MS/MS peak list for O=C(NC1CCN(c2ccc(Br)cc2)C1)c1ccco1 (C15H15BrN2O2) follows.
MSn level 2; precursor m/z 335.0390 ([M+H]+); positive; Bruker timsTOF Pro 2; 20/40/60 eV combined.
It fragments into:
<pre>
- 95.013,72 C5H3O2+
- 145.089,38 C10H11N+
- 154.950,27 C6H4Br+
- 181.960,26 C7H5BrN+
- 224.005,65
- 335.040,100 C15H16BrN2O2+
</pre>
CCS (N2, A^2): 168.7
